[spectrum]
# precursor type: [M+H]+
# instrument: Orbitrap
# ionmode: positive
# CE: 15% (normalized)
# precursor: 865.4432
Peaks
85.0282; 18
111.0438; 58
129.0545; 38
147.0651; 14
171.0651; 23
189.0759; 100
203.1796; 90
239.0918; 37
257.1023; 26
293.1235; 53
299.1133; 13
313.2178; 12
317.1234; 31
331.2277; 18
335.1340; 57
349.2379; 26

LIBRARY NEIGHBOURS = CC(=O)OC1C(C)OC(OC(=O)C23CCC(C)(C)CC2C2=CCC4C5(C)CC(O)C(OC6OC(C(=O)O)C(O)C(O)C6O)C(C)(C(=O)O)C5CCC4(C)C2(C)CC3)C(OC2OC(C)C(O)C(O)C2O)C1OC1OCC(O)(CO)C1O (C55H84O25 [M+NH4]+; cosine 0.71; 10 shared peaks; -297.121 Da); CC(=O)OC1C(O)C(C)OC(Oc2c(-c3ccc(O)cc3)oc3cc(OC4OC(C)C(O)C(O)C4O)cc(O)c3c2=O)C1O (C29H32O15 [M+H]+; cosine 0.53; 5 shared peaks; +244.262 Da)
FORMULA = C41H68O19
CLASS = Lipids and lipid-like molecules > Prenol lipids > Terpene glycosides
SMILES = C=CC(C)(O)CCC=C(C)CCC=C(C)COC1OC(C)C(OC2OC(C)C(OC3OC(C)C(OC4OC(C)C(OC(C)=O)C(O)C4O)C(O)C3O)C(O)C2O)C(O)C1O
